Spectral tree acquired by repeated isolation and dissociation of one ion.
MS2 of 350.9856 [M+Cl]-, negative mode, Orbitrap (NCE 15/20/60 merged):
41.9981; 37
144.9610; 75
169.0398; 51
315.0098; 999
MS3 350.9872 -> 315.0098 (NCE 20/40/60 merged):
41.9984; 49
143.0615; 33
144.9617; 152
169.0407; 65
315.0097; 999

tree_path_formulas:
C16H10Cl3N2O- -(ClH)-> C16H9Cl2N2O-
{"formula": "C16H10Cl2N2O", "name": "3,4-dichloro-N-(quinolin-3-yl)benzamide", "smiles": "O=C(Nc1cnc2ccccc2c1)c1ccc(Cl)c(Cl)c1"}
